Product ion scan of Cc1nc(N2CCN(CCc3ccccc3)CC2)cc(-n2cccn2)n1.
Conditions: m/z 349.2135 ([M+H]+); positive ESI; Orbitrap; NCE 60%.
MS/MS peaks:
strong (>30%): 105.069 202.109
medium (5-30%): 93.044 161.082 200.118 228.125
weak (<5%): 69.044 79.054 80.049 118.040 120.055 133.076 134.071 174.103 175.098 254.166
